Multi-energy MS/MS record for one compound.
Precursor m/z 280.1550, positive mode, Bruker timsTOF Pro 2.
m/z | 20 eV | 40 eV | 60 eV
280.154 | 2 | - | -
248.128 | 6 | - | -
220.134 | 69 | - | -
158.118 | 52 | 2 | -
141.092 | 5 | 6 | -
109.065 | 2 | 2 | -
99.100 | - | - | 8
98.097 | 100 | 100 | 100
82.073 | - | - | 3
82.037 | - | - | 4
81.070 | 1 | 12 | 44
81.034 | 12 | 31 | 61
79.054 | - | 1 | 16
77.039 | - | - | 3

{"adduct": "[M+H]+", "fragments": "220.134 C13H18NO2+, 158.118 C8H16NO2+, 98.097 C6H12N+, 81.070 C6H9+, 81.034 C5H5O+, 79.054 C6H7+", "formula": "C15H21NO4", "smiles": "COC(=O)C1(NC(=O)CCc2ccco2)CCCCC1"}
